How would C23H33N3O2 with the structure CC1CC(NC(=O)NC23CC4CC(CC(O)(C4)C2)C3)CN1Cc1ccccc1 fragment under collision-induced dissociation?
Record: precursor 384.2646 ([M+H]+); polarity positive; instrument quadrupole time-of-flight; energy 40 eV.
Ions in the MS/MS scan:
[(91.054,41);(149.108,5);(151.112,5);(174.129,34);(191.155,100);(217.134,20);(234.161,4);(384.265,14)]
